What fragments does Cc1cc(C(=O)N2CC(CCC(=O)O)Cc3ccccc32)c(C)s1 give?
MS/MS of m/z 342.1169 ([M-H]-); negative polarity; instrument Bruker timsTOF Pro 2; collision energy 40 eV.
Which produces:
> 111.0277 100 [C6H7S-]
> 298.1276 26 [C18H20NOS-]
> 160.1128 23 [C11H14N-]
> 186.0918 7 [C12H12NO-]
> 156.0813 7 [C11H10N-]
> 158.0972 6 [C11H12N-]
> 130.0659 5 [C9H8N-]
> 204.1029 4 [C12H14NO2-]
> 264.1392 3
> 324.1059 3 [C19H18NO2S-]
> 280.1167 3 [C18H18NS-]
> 270.0974 3 [C16H16NOS-]
